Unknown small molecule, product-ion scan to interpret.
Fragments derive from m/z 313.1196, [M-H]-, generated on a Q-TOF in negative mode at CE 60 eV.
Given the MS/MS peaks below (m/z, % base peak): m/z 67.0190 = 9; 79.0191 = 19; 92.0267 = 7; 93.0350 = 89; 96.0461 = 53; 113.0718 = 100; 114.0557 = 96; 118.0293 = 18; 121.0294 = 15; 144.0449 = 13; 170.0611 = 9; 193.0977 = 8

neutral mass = 314.1267
fragments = 118.0293 C7H4NO-; 113.0718 C5H9N2O-; 96.0461 C5H6NO-; 93.0350 C6H5O-; 79.0191 C5H3O-
formula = C17H18N2O4
groups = amide, phenol, benzene ring, pyrrolidine, furan
smiles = O=C(NCc1ccoc1)C1CCCN1C(=O)c1ccccc1O
